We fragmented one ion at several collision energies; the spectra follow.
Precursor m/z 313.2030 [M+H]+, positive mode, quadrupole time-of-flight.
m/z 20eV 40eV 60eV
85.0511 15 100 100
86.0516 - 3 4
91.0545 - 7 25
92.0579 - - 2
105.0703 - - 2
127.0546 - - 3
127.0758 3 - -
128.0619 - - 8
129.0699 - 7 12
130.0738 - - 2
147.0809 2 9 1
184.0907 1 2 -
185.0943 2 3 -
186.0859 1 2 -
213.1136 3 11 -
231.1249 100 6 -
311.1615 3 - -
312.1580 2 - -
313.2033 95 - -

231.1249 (C12H15N4O+) is most intense at low collision energy but is overtaken by 85.0511 (C2H5N4+) at high collision energy.
FRAGMENTS: 231.1249 C12H15N4O+, 213.1136 C12H13N4+, 129.0699 C10H9+, 91.0545 C7H7+, 85.0511 C2H5N4+
FORMULA: C18H24N4O
SMILES: O=C(CCCc1ccccc1)Nc1ncn(C2CCCCC2)n1
